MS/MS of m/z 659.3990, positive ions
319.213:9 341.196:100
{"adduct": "[2M+Na]+", "formula": "C17H26N4O2", "smiles": "CN(C)c1ccnc(C(=O)NC(CC(N)=O)C2CCCCC2)c1", "instrument": "Bruker timsTOF Pro 2", "collision_energy": "40 eV", "ccs": "262.1"}
